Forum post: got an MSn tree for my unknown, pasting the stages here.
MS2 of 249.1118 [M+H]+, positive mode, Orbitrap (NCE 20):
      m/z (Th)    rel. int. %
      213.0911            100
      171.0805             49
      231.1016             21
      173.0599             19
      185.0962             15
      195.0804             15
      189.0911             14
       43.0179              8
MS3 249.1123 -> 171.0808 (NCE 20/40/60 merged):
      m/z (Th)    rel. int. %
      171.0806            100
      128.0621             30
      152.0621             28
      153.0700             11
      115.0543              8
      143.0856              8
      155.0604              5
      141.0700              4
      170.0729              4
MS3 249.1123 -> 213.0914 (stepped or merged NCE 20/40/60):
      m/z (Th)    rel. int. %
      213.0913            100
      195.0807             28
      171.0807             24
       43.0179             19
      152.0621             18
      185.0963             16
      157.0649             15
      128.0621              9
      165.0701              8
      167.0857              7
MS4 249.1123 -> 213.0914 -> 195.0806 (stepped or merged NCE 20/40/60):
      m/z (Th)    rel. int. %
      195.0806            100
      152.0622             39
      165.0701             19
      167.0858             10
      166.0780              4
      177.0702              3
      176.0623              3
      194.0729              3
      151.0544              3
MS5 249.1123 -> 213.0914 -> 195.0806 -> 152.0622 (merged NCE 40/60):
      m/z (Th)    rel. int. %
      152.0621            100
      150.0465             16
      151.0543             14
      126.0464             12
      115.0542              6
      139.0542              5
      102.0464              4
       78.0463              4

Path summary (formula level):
C14H17O4+ -(C2H6O3)-> C12H11O+
C14H17O4+ -(H4O2)-> C14H13O2+ -(H2O)-> C14H11O+ -(C2H3O)-> C12H8+
FORMULA	C14H16O4
CLASS	Benzopyrans / 2-benzopyrans
NAME	3-(4-Oxopentyl)-8-hydroxy-3,4-dihydro-1H-2-benzopyran-1-one
SMILES	CC(=O)CCCC1Cc2cccc(O)c2C(=O)O1
MAIN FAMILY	Trichocomaceae
